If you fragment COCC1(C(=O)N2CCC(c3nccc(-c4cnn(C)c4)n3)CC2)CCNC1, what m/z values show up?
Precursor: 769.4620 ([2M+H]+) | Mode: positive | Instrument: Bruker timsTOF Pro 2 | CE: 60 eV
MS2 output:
385.2354 54
356.2094 3
353.2070 22
324.1810 4
256.1561 100
244.1559 61
242.1395 10
142.0867 8
113.0597 6
112.0753 4
110.0603 36
CCS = 279.3
